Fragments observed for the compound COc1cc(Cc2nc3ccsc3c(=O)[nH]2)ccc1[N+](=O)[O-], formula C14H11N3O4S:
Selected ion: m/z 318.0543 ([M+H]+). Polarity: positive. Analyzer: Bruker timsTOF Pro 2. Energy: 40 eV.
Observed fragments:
mz,intensity,formula
271.0536,999,C14H11N2O2S+
242.0505,396,
243.0569,360,C13H11N2OS+
241.0427,215,C13H9N2OS+
165.0121,206,C7H5N2OS+
273.0521,89,
135.0019,59,C6H3N2S+
126.0004,53,
124.9931,48,
138.0008,38,
318.0541,36,C14H12N3O4S+
253.0436,34,C14H9N2OS+
226.0316,34,C13H8NOS+
119.0490,33,C8H7O+
287.0483,32,
91.0538,26,C7H7+
228.0487,22,
